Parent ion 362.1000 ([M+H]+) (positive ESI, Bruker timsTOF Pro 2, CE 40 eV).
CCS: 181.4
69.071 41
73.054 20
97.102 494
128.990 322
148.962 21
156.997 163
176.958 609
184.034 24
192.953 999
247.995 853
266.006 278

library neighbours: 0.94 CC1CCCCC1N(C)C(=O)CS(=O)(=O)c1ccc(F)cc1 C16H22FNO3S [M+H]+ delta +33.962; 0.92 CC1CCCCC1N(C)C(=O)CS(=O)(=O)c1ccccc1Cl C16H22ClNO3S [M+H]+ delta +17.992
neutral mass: 361.0915
formula: C16H21ClFNO3S
smiles: C1(C)CCCCC1N(C)C(=O)CS(=O)(=O)c1ccc(F)c(Cl)c1
name: 2-(3-chloro-4-fluorobenzenesulfonyl)-N-methyl-N-(2-methylcyclohexyl)acetamide
